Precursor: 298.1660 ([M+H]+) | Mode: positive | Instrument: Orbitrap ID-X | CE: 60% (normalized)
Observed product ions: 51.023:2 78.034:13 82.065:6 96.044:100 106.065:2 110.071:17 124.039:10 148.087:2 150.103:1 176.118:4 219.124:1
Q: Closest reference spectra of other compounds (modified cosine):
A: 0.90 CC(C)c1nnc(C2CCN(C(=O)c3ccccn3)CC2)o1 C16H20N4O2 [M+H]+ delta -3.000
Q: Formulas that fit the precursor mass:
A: C16H19N5O (-0.8 ppm), C8H21ClFN9 (-1.8 ppm), C15H23NO5 (+3.7 ppm), C13H20FN5O2 (-4.6 ppm); 10 CHNOPSFCl formulas within 5 ppm
Q: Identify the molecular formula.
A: C16H19N5O
Q: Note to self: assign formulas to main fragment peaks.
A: 176.118 C10H14N3+; 110.071 C5H8N3+; 96.044 C5H6NO+; 82.065 C5H8N+; 78.034 C5H4N+
Q: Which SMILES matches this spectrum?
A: C1CC(c2nnc3n2CCC3)CCN1C(=O)c1ccccn1
